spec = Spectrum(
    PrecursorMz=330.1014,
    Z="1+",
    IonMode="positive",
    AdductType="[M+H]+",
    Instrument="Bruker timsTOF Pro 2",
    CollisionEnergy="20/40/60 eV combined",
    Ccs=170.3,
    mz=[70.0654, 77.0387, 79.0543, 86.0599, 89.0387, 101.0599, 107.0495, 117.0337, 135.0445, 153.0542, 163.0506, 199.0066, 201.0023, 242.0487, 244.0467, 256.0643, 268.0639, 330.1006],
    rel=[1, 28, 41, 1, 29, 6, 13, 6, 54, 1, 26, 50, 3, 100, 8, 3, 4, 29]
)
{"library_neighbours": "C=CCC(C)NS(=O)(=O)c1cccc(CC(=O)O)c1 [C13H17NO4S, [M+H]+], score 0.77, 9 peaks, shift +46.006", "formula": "C14H19NO6S", "fragments": "242.0487 C10H12NO4S+; 199.0066 C8H7O4S+; 135.0445 C8H7O2+", "smiles": "CN(CC1COCCO1)S(=O)(=O)c1ccc(CC(=O)O)cc1", "name": "2-(4-{[(1,4-dioxan-2-yl)methyl](methyl)sulfamoyl}phenyl)acetic acid"}
